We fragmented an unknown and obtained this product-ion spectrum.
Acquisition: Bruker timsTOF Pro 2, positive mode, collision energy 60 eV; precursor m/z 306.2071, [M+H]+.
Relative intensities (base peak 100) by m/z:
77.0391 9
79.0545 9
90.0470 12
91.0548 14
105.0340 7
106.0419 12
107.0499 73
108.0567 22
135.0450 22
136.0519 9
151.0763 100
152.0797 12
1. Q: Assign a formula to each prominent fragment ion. 151.0763 C9H11O2+, 135.0450 C8H7O2+, 107.0499 C7H7O+
2. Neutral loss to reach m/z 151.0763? C9H17NO
3. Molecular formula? C18H27NO3
4. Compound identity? N-cycloheptyl-3-(3,4-dimethoxyphenyl)propanamide
5. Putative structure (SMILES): COc1ccc(CCC(=O)NC2CCCCCC2)cc1OC
